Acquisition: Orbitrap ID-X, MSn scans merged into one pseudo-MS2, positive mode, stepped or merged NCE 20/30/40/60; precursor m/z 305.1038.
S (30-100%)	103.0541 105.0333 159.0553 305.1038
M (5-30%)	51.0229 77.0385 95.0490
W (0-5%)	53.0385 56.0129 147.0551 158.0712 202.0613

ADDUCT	[M+H]+
FRAGMENTS	159.0553 C9H7N2O+; 77.0385 C6H5+
DIAGNOSTIC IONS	77.0385 = phenyl
FORMULA	C17H12N4O2
RDBE	14
GROUPS	benzene ring, pyrimidine
SMILES	O=c1c2ccccc2ncn1Cc1nnc(-c2ccccc2)o1
NAME	3-[(5-phenyl-1,3,4-oxadiazol-2-yl)methyl]quinazolin-4(3H)-one
